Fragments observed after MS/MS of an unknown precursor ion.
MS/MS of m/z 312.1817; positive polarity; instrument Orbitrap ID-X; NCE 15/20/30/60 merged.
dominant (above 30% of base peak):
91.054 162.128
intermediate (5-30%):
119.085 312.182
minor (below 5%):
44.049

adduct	[M+H]+
fragments	162.128 C11H16N+, 119.085 C9H11+, 91.054 C7H7+, 44.049 C2H6N+
diagnostic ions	91.054 = benzyl/tropylium
formula	C17H21N5O
rdbe	10
groups	tertiary amine, benzene ring
smiles	CC(CN(C)Cc1nnc2c(=O)n(C)ccn12)c1ccccc1
